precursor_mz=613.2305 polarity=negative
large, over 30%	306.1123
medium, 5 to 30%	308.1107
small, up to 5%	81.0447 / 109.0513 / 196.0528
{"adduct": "[2M-H]-", "formula": "C14H18ClN5O", "fragments": "306.1123 C14H17ClN5O-, 109.0513 C4H5N4-", "groups": "amide, benzene ring, aryl chloride", "smiles": "CC(Cc1ccccc1Cl)C(=O)NC(C)(C)c1nn[nH]n1", "instrument": "Bruker timsTOF Pro 2", "collision_energy": "20/40/60 eV combined", "ccs": "251.0"}
